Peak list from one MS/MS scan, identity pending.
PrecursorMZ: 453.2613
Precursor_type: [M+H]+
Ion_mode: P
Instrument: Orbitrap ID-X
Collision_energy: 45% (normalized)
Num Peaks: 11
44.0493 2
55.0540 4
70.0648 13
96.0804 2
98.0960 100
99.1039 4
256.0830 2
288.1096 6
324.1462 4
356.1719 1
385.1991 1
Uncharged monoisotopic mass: 452.2536. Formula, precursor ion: C24H33N6O3+. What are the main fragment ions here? 324.1462 C17H18N5O2+; 288.1096 C13H14N5O3+; 99.1039 C6H13N+; 98.0960 C6H12N+; 70.0648 C4H8N+; 55.0540 C4H7+. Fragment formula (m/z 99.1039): C6H13N+. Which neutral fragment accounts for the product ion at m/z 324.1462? C7H15NO. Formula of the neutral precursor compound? C24H32N6O3. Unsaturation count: 12. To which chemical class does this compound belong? Organoheterocyclic compounds > Imidazopyrimidines > Purines and purine derivatives. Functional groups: methoxy, tertiary amine, aniline nitrogen, benzene ring, piperidine, imidazole, pyrimidine. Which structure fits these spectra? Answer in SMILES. COc1cc(OC2CCN(C)CC2)ccc1Nc1ncc2c(n1)n(C1CCCC1)c(=O)n2C.
